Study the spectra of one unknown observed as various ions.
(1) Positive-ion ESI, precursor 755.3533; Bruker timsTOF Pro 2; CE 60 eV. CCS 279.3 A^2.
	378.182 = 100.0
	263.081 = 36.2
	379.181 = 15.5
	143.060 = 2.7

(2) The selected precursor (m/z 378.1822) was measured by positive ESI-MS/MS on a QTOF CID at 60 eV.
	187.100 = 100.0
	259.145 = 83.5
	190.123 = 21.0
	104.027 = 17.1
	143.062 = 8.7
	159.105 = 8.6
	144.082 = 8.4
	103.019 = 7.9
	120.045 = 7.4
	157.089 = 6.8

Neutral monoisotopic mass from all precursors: 377.1730 from 755.3533 as [2M+H]+, 377.1749 from 378.1822 as [M+H]+.
1. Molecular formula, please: C22H23N3O3
2. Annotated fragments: from the [2M+H]+ precursor, 378.182 C22H24N3O3+; 263.081 C16H11N2O2+
3. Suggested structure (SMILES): c1(C)nc2ccccc2c(=O)n1-c1ccc(C(=O)N2CC(C)C(CO)C2)cc1
